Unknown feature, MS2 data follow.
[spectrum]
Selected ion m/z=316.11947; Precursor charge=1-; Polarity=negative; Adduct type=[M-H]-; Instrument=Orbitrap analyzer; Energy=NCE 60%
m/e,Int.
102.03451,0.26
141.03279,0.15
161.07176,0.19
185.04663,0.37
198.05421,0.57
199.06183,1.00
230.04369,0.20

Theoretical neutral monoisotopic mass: 317.1277. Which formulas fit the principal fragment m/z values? 199.06183 C10H7N4O-; 198.05421 C10H6N4O-; 185.04663 C9H5N4O-; 141.03279 C8H3N3-; 102.03451 C7H4N-. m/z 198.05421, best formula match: C10H6N4O-. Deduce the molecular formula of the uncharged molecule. C18H15N5O. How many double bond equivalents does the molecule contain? 14. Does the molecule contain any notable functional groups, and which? lactam, tertiary amine, aniline nitrogen, benzene ring, pyrimidine. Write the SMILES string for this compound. O=C1NNc2nc(CN3Cc4ccccc4C3)nc3cccc1c23.
